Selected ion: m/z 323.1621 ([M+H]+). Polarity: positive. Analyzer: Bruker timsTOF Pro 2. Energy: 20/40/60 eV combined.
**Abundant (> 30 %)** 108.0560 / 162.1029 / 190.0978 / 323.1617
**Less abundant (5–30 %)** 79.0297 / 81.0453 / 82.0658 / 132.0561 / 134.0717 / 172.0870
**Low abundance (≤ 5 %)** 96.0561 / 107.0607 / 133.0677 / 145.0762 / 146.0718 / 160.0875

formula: C17H18N6O
smiles: c12cn[nH]c1ccc(NC(=O)C1CCN(c3cnccn3)CC1)c2
